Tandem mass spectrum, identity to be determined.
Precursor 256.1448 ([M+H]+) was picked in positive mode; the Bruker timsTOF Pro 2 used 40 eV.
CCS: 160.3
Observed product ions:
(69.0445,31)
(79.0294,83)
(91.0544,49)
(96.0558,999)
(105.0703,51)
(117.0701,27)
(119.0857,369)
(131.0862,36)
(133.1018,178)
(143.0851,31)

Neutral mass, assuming [M+H]+: 256.1448 - 1.0073 = 255.1375 Da.
Entry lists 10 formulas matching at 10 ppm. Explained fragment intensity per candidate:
C15H17N3O +1.4 ppm, 100%
C12H18FN3O2 -3.1 ppm, 98%
C8H14FN9 +7.5 ppm, 100%
Product-ion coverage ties C15H17N3O with C8H14FN9; formula assigned as C15H17N3O (+1.4 ppm, RDBE 9).
Annotated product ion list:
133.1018 C10H13+, loss of C5H5N3O
131.0862 C10H11+, loss of C5H7N3O
119.0857 C9H11+, loss of C6H7N3O
105.0703 C8H9+, loss of C7H9N3O
96.0558 C4H6N3+, loss of C11H12O
91.0544 C7H7+, loss of C8H11N3O; benzyl/tropylium
79.0294 C4H3N2+, loss of C11H15NO
Taken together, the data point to Cc1cc(C)cc(CCC(=O)Nc2cnccn2)c1 (C15H17N3O).
